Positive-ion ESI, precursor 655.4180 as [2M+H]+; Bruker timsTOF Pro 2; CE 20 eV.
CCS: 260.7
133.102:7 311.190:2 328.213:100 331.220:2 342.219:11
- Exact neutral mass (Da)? 327.2059
- Composition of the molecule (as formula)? C18H25N5O
- Ion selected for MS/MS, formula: C36H51N10O2+
- Exercise: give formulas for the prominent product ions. 328.213 C18H26N5O+, 133.102 C10H13+
- Present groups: urea; benzene ring; piperidine
- What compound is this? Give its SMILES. Cc1cc(C)c(CNC(=O)N2CCC(c3nnc[nH]3)CC2)c(C)c1
